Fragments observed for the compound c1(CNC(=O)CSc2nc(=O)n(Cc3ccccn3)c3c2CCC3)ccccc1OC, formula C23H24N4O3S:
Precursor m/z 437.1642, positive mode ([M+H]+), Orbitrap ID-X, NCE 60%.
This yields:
MAJOR, over 30%: 93.057 / 110.060 / 132.044 / 183.092 / 184.099 / 215.064 / 257.074 / 300.080
MODERATE, 5 to 30%: 65.038 / 91.054 / 92.049 / 121.065 / 130.065 / 156.081 / 182.084 / 198.037 / 208.030 / 226.097 / 243.059 / 255.058
